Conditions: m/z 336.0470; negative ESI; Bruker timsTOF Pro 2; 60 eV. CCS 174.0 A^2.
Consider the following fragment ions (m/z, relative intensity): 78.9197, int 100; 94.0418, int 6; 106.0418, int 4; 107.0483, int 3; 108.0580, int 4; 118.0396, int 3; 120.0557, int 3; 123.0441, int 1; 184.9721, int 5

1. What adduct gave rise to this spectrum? [M-H]-
2. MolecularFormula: C13H16BrN5O
3. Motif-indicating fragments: 78.9197 = bromide
4. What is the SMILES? COC1CC(c2ncn[nH]2)N(c2ccc(Br)c(C)n2)C1
5. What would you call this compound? 3-bromo-6-[(2S,4R)-4-methoxy-2-(1H-1,2,4-triazol-5-yl)pyrrolidin-1-yl]-2-methylpyridine
